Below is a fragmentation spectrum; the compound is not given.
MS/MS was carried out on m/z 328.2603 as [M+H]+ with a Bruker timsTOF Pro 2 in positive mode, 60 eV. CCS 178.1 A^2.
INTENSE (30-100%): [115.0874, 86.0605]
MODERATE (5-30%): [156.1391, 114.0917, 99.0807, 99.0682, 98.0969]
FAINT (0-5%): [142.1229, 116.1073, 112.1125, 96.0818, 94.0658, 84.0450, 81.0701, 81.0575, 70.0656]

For [M+H]+ the neutral molecule weighs 328.2603 - 1.0073 = 327.2530.
A 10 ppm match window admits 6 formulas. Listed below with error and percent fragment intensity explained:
C17H33N3O3 +2.5 ppm, 100%
C15H30FN7 -5.0 ppm, 11%
C10H30FN9O2 +7.3 ppm, 1%
C12H31F2N7O -8.5 ppm, 1%
C22H33NO -9.8 ppm, 66%
Note: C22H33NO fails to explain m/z 115.0874, but C17H33N3O3 accounts for it as C5H11N2O+.
Most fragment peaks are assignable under C17H33N3O3, so it is kept (+2.5 ppm, RDBE 3).
Fragment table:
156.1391 C9H18NO+, loss of C8H16N2O2
115.0874 C5H11N2O+, loss of C12H23NO2
114.0917 C6H12NO+, loss of C11H22N2O2
99.0807 C6H11O+, loss of C11H23N3O2
99.0682 C5H9NO+, loss of C12H25N2O2
98.0969 C6H12N+, loss of C11H22N2O3
86.0605 C4H8NO+, loss of C13H26N2O2
Cleavage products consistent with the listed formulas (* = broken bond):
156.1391 *CC(C)N1CC(C)OC(C)C1
115.0874 *NCC(=O)NCC(*)C
99.0807 *C(=O)CC(C)(C)C
86.0605 *C(=O)NCC(*)C
Conclusion: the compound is CC1CN(C(C)CNC(=O)CNC(=O)CC(C)(C)C)CC(C)O1, formula C17H33N3O3.
